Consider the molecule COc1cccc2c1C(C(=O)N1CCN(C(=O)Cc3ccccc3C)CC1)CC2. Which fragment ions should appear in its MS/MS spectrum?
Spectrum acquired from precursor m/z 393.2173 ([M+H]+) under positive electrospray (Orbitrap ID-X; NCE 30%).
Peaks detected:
strong (>30%): 219.149 147.080
medium (5-30%): 87.091
weak (<5%): 261.159 105.070
